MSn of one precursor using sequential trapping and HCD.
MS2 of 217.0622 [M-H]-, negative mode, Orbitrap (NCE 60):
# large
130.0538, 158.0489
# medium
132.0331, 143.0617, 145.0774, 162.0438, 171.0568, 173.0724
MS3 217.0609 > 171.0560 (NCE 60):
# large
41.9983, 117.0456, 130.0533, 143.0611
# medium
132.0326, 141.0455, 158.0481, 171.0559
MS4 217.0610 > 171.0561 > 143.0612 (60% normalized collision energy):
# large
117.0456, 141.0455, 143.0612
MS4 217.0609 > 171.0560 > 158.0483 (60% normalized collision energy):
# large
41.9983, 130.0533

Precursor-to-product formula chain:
C11H9N2O3- -(CH2O2)-> C10H7N2O- -(CO)-> C9H7N2-
C11H9N2O3- -(CH2O2)-> C10H7N2O- -(CH)-> C9H6N2O-
{"formula": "C11H10N2O3", "smiles": "O=C(O)CCc1nc2ccccc2[nH]c1=O"}
